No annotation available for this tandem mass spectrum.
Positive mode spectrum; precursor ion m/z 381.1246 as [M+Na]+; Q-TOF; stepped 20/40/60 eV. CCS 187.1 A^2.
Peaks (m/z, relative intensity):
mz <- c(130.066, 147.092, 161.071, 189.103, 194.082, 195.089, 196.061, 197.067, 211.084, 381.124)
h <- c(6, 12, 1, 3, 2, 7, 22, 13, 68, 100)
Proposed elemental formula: C19H22N2O3S
Top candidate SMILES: CCc1ccc(S(=O)(=O)N2CCCc3cccc(NC(C)=O)c32)cc1
Name: N-[1-(4-ethylbenzenesulfonyl)-1,2,3,4-tetrahydroquinolin-8-yl]acetamide
